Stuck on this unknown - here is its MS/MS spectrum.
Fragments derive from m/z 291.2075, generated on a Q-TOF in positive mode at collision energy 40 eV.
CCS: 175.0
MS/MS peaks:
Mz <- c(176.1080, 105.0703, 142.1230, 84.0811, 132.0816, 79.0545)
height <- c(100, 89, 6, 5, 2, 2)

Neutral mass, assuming [M+H]+: 291.2075 - 1.0073 = 290.2002 Da.
Got 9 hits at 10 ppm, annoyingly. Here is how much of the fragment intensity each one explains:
C17H26N2O2 +2.7 ppm, 100%
C12H27ClN6 +5.7 ppm, 54%
C10H23FN8O +8.1 ppm, 55%
Scoring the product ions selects C17H26N2O2 (mass error +2.7 ppm, RDBE 6).
Assign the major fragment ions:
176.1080 C11H14NO+, loss of C6H13NO
142.1230 C8H16NO+, loss of C9H11NO
105.0703 C8H9+, loss of C9H18N2O2
84.0811 C5H10N+, loss of C12H17NO2; tetrahydropyridinium (piperidine type)
Bond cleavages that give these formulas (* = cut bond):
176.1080 *CCNC(=O)Cc1ccc(C)cc1
142.1230 *CCN1CCC(OC)CC1
105.0703 *Cc1ccc(C)cc1
84.0811 *C1CCN(*)CC1
The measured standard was N-[2-(4-methoxypiperidin-1-yl)ethyl]-2-(4-methylphenyl)acetamide (C17H26N2O2), SMILES COC1CCN(CCNC(=O)Cc2ccc(C)cc2)CC1.
